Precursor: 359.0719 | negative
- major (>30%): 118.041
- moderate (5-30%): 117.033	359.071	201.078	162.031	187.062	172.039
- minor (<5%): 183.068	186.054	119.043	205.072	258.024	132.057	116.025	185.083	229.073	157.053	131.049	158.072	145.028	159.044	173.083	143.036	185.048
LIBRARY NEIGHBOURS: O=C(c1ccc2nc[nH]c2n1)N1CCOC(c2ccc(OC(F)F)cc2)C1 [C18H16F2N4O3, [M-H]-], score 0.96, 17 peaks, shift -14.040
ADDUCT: [M-H]-
FORMULA: C17H14ClFN4O2
SMILES: O=C(c1ccc2nc[nH]c2n1)N1CCOC(c2ccc(F)cc2Cl)C1
INSTRUMENT: Bruker timsTOF Pro 2
COLLISION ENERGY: 40 eV
CCS: 180.8
